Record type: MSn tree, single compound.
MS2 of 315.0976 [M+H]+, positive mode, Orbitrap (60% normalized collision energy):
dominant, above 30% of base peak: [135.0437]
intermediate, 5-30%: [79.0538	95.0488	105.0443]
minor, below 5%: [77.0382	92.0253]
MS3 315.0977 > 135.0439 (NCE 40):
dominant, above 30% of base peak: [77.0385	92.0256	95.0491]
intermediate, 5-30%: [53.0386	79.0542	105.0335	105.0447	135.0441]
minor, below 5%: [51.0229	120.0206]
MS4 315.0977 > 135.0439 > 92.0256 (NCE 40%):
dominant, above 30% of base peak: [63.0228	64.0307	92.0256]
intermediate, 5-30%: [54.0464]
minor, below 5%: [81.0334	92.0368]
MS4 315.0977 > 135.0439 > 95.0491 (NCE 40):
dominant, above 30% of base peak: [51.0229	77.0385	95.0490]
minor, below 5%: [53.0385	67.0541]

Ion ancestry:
C16H15N2O5+ -(C8H8N2O3)-> C8H7O2+ -(C2H3O)-> C6H4O+
C16H15N2O5+ -(C8H8N2O3)-> C8H7O2+ -(C2O)-> C6H7O+
{"formula": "C16H14N2O5", "smiles": "COc1ccccc1C(=O)NN1C(=O)C2C3C=CC(O3)C2C1=O"}
